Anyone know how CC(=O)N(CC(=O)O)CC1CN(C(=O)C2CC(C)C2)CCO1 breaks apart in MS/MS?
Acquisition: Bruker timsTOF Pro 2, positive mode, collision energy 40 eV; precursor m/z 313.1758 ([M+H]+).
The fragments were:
175.1083 = 100 / 100.0762 = 93 / 98.0604 = 30 / 86.0610 = 23
69.0710 = 21 / 129.1026 = 15 / 182.1188 = 13 / 114.0550 = 11
CCS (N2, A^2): 171.3
